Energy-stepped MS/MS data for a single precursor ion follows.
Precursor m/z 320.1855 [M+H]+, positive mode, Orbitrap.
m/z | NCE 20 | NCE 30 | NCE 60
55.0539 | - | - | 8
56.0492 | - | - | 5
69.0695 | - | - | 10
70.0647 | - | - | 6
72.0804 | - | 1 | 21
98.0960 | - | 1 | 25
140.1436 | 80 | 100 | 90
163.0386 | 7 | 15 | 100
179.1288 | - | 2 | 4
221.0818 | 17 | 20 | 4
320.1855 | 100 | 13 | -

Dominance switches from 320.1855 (C18H26NO4+) to 163.0386 (C9H7O3+) across the collision energy range.
{"fragments": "221.0818 C12H13O4+; 163.0386 C9H7O3+; 140.1436 C9H18N+; 98.0960 C6H12N+; 72.0804 C4H10N+; 69.0695 C5H9+", "formula": "C18H25NO4", "smiles": "N1(CC(C)OC(=O)c2ccc3c(c2)OCCO3)CCC(C)CC1"}
